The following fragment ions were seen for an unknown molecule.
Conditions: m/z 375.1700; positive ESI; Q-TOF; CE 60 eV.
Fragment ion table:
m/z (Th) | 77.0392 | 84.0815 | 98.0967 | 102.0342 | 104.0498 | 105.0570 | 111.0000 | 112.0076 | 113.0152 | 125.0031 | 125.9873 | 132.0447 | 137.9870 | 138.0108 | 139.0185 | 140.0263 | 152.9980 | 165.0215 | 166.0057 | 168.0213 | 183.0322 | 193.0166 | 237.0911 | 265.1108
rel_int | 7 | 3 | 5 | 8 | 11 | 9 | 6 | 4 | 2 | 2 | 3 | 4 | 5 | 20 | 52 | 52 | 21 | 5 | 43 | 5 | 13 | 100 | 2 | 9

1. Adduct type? [M+H]+
2. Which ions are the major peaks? 193.0166 C9H6ClN2O+; 166.0057 C8H5ClNO+; 140.0263 C7H7ClN+
3. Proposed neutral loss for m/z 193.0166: C9H18N4
4. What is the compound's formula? C18H23ClN6O
5. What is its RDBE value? 10
6. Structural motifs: amide, aniline nitrogen, benzene ring, piperidine, aryl chloride
7. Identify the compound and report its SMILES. n1nc(CNc2ccc(C(=O)N3CCCCC3C)c(Cl)c2)n(C2CC2)n1
